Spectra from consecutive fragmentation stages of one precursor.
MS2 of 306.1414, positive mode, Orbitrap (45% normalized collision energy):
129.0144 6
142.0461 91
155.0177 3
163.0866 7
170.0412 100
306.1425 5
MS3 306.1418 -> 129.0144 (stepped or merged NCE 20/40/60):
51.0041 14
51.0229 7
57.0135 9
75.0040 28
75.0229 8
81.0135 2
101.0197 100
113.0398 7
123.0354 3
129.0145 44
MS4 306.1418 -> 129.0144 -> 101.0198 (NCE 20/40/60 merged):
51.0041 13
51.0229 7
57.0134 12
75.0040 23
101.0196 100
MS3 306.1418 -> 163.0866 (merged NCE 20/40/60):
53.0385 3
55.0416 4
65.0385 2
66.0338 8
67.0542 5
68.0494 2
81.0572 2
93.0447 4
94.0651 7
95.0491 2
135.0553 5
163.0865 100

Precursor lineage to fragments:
C16H18F2N3O+ -(C7H7F2N)-> C9H11N2O+
1. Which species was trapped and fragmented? [M+H]+
2. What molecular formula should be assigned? C16H17F2N3O
3. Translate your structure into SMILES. CN(C(=O)c1c2c(nn1C)CCCC2)c1cc(F)ccc1F
